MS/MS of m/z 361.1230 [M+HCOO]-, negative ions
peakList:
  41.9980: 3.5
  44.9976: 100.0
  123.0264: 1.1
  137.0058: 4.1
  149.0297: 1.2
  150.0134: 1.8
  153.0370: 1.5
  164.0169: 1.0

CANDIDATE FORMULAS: C11H19F3N2O5 (+0.6 ppm), C17H20N2O2S (+0.8 ppm), C10H20N8S2 (-1.4 ppm), C11H26Cl2N4S (-2.3 ppm); 26 CHNOPSFCl formulas within 5 ppm
FORMULA: C17H20N2O2S
FRAGMENTS: 41.9980 CNO-
DIAGNOSTIC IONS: 41.9980 = cyanate
RDBE: 9
SMILES: CSc1ccc(C(O)CNC(=O)NCc2ccccc2)cc1
INSTRUMENT: Orbitrap ID-X
COLLISION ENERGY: 60% (normalized)
